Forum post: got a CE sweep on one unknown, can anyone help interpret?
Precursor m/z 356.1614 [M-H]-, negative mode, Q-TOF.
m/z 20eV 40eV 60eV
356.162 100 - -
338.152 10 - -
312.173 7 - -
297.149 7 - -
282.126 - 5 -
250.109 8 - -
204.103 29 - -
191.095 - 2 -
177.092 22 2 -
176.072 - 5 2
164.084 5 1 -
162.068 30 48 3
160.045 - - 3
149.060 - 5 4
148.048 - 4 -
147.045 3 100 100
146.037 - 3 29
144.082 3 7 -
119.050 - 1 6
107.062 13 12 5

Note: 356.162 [C19H22N3O4-] is the top peak at low CE, replaced by 147.045 [C9H7O2-] once the energy is high.
formula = C19H23N3O4
smiles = COc1cc2c(cc1OC)C(CC(=O)O)N(Cc1nccnc1C)CC2
